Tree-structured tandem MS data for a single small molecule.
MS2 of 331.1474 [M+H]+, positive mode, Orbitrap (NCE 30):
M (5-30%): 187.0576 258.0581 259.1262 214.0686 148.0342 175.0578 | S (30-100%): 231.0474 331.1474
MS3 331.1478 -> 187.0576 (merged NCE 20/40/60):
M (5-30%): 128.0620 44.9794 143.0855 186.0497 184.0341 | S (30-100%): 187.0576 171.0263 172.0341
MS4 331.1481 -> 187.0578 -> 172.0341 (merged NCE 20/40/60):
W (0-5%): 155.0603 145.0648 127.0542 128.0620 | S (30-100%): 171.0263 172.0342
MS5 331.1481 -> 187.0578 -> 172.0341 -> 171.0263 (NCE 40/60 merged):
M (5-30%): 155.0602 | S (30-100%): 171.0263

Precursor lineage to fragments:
C18H23N2O2S+ -(C6H12N2O2)-> C12H11S+ -(CH3)-> C11H8S+ -(H)-> C11H7S+
FORMULA: C18H22N2O2S
SMILES: CCOC(=O)C(C#N)(CCN(C)C)c1csc2ccc(C)cc12
